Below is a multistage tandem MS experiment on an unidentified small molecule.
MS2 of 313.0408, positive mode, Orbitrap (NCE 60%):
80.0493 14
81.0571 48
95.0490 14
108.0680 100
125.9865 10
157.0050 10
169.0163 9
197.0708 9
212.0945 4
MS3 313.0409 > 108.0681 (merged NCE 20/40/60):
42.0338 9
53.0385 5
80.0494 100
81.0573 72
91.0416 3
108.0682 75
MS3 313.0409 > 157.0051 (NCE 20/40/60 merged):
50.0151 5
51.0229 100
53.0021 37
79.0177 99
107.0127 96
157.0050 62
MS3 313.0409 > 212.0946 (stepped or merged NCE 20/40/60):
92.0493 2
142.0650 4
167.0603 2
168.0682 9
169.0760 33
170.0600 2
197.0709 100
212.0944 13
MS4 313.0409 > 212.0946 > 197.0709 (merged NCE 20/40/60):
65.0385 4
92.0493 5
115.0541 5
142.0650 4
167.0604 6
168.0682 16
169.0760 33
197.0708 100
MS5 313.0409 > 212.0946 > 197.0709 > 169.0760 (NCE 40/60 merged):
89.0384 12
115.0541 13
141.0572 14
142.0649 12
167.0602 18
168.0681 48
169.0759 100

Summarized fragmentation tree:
C13H14ClN2O3S+ -(C7H6ClO3S)-> C6H8N2+
adduct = [M+H]+
formula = C13H13ClN2O3S
smiles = COc1cc(S(=O)(=O)Nc2cccc(C)n2)ccc1Cl
